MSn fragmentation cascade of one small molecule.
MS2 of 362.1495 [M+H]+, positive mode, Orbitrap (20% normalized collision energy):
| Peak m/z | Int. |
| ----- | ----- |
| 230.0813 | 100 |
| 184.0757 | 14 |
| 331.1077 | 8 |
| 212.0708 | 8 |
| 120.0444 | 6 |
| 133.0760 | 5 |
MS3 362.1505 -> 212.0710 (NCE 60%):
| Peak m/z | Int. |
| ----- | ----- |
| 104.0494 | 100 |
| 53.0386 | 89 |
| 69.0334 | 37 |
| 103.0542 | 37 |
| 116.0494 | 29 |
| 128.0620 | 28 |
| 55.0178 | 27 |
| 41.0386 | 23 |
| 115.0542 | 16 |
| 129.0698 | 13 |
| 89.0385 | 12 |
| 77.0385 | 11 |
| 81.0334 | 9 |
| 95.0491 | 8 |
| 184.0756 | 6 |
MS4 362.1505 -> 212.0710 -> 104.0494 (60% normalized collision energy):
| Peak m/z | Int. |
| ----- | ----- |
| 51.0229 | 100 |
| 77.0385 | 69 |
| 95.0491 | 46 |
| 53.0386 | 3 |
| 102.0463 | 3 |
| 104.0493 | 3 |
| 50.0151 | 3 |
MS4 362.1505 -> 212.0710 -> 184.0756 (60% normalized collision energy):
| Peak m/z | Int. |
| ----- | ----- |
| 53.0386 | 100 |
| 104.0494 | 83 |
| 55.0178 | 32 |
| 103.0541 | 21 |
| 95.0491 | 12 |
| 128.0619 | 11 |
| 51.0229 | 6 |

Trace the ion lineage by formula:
C21H20N3O3+ -(C8H10N2O)-> C13H10NO2+ -(C6H4O2)-> C7H6N+
C21H20N3O3+ -(C8H10N2O)-> C13H10NO2+ -(CO)-> C12H10NO+
Question: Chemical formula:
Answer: C21H19N3O3
Question: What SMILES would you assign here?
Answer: CNC(=O)c1cccc(NC(=O)c2nc(-c3ccccc3)oc2C2CC2)c1
